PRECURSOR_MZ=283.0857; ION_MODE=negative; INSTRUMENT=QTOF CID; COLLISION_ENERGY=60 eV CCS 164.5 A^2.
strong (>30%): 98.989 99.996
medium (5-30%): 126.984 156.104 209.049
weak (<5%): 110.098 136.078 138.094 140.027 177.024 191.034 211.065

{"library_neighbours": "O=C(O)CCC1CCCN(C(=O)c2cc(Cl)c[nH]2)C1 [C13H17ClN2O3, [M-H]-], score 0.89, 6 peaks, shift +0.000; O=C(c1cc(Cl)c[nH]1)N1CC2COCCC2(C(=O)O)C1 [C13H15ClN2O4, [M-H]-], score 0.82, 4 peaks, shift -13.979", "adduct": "[M-H]-", "neutral_mass": "284.0928", "formula": "C13H17ClN2O3", "precursor_ion": "C13H16ClN2O3-", "smiles": "O=C(O)CCC1CCCCN1C(=O)c1cc(Cl)c[nH]1", "name": "3-[1-(4-chloro-1H-pyrrole-2-carbonyl)piperidin-2-yl]propanoic acid"}
